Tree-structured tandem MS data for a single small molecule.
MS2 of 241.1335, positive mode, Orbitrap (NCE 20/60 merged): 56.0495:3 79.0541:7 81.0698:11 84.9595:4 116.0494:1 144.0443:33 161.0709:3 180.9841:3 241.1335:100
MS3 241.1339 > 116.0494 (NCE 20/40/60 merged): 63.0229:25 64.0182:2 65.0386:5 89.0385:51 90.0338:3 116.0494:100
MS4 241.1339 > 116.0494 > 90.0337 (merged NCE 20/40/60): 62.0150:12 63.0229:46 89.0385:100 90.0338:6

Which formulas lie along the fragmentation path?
C15H17N2O+ -(C7H11NO)-> C8H6N+ -(C2H2)-> C6H4N+
Which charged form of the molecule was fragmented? [M+H-H2O]+. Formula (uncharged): C15H18N2O2. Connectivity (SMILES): NCC1CCCC1NC(=O)c1cc2ccccc2o1.
